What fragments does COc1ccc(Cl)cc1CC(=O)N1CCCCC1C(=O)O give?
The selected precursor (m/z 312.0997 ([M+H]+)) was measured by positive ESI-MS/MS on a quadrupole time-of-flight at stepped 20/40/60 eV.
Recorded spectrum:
84.081 51 C5H10N+
89.039 10 C7H5+
99.000 6 C5H4Cl+
125.016 74 C7H6Cl+
127.031 7 C7H8Cl+
130.087 100 C6H12NO2+
155.026 76 C8H8ClO+
266.095 5 C14H17ClNO2+
312.100 15 C15H19ClNO4+
